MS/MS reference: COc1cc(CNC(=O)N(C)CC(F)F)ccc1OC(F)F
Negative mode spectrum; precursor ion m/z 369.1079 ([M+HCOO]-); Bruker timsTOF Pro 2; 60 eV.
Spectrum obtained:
Minor (up to 5%)	123.0478 184.0254
Moderate (5 to 30%)	145.0160 148.0408 [C8H6NO2-] 150.0559 [C8H8NO2-] 158.0127 184.0212 [C8H4F2NO2-] 188.0313 209.0285 213.0202
Major (over 30%)	117.0217 135.0329 158.0184 [C7H4F2O2-] 163.0270 173.0419 [C8H7F2O2-]
CCS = 189.4
